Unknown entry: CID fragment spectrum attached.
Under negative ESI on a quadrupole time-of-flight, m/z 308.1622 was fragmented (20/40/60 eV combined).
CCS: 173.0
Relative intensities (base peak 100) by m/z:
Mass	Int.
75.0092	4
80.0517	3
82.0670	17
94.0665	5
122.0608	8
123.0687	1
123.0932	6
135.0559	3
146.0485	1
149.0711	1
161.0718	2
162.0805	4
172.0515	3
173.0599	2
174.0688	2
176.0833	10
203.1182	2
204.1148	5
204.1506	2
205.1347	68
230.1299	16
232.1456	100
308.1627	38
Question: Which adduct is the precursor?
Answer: [M-H]-
Question: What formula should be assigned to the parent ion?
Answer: C15H22N3O4-
Question: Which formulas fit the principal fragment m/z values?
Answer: 232.1456 C13H18N3O-, 205.1347 C12H17N2O-, 82.0670 C5H8N-
Question: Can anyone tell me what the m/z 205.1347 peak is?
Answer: C12H17N2O-
Question: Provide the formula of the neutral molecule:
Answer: C15H23N3O4
Question: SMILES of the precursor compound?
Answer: COCC1(C(=O)O)CCCN1C(=O)c1cnn(CC(C)C)c1
Question: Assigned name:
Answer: 2-(methoxymethyl)-1-[1-(2-methylpropyl)-1H-pyrazole-4-carbonyl]pyrrolidine-2-carboxylic acid
